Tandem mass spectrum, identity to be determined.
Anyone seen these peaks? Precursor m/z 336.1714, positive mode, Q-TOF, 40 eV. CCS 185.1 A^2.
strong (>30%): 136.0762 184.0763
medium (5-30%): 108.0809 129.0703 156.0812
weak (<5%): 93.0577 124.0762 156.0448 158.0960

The [M+H]+ assignment implies a neutral mass of 336.1714 - 1.0073 = 335.1641 Da.
Exam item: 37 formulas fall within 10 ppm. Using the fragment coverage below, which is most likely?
C17H22FN3O3 -1.2 ppm, 99%
C20H21N3O2 +2.2 ppm, 99%
C18H26NO3P -2.7 ppm, 99%
C13H18FN9O +6.8 ppm, 99%
Candidate C20H21N3O2 preferred (+2.2 ppm, RDBE 12); candidates such as C17H22FN3O3 achieve the same coverage only with more heteroatom kinds.
Subformula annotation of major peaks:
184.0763 C12H10NO+, loss of C8H12N2O
156.0812 C11H10N+, loss of C9H12N2O2
156.0448 C10H6NO+, loss of C10H16N2O
136.0762 C8H10NO+, loss of C12H12N2O
124.0762 C7H10NO+, loss of C13H12N2O
108.0809 C7H10N+, loss of C13H12N2O2
Structural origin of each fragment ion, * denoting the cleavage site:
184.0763 *C(=O)c1cn(CC=C)c2ccccc12
156.0812 *c1cn(CC=C)c2ccccc12
156.0448 *Cn1cc(C(*)=O)c2ccccc21
136.0762 *Cc1c(C)cc(C)[nH]c1=O
Best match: N-[(4,6-dimethyl-2-oxo-1,2-dihydropyridin-3-yl)methyl]-1-(prop-2-en-1-yl)-1H-indole-3-carboxamide (C20H21N3O2), SMILES C(C=C)n1cc(C(=O)NCc2c(C)cc(C)[nH]c2=O)c2ccccc21
